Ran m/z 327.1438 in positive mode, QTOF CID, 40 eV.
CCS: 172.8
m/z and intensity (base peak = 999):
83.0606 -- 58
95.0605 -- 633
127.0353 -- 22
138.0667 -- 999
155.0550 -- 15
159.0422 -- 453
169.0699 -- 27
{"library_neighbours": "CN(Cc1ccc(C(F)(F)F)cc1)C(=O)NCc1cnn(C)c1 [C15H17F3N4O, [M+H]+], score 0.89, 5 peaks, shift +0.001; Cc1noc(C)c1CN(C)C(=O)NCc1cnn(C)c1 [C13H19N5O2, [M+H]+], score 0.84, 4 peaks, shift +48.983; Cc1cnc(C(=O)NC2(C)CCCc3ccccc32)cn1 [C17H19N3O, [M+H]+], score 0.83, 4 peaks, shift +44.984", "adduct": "[M+H]+", "formula": "C15H17F3N4O", "smiles": "CN(Cc1ccc(C(F)(F)F)cc1)C(=O)NCc1ccnn1C"}
